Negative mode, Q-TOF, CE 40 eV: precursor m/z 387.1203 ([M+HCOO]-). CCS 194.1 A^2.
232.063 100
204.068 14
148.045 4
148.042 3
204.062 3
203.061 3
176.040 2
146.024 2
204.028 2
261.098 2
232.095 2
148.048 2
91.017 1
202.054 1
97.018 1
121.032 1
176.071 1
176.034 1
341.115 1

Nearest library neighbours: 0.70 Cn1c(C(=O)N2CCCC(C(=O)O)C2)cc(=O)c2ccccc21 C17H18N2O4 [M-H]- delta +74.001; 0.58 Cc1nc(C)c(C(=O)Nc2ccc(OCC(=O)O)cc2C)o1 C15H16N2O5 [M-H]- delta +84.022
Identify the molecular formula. C18H18N2O5
Known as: N-[(1,3-dioxaindan-5-yl)methyl]-1-[(furan-2-yl)methyl]-5-oxopyrrolidine-3-carboxamide
Structure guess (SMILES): O=C(NCc1ccc2c(c1)OCO2)C1CC(=O)N(Cc2ccco2)C1
